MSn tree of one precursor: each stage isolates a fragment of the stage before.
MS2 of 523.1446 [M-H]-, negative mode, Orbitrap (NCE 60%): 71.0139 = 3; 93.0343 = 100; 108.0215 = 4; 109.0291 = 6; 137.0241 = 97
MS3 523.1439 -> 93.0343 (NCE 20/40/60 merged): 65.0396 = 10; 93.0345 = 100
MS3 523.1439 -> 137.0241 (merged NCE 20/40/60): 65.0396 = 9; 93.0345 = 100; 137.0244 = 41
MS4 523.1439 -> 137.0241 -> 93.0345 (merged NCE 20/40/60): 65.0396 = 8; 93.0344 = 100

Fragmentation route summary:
C24H27O13- -(C18H22O12)-> C6H5O-
C24H27O13- -(C17H22O10)-> C7H5O3- -(CO2)-> C6H5O-
What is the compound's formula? C24H28O13. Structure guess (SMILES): O=C(OCC1(O)COC(OC2C(Oc3ccc(O)cc3)OC(CO)C(O)C2O)C1O)c1ccc(O)cc1. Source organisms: Myrsine seguinii.
